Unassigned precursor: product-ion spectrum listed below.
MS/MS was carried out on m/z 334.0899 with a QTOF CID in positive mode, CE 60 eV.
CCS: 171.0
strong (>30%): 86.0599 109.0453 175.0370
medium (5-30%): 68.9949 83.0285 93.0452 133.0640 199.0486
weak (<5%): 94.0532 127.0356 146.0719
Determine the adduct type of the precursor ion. [M+H]+
Molecular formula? C14H14F3NO5
Assigned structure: O=C(O)C1CN(C(=O)Cc2ccc(OC(F)(F)F)cc2)CCO1
